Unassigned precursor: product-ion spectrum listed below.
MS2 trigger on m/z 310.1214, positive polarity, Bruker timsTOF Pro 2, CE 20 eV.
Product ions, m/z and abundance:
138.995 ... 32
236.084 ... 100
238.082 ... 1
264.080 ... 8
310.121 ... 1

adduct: [M+H]+
formula: C16H20ClNO3
smiles: CCOC(=O)C1(NC(=O)c2ccccc2Cl)CCCCC1
name: ethyl 1-(2-chlorobenzamido)cyclohexane-1-carboxylate
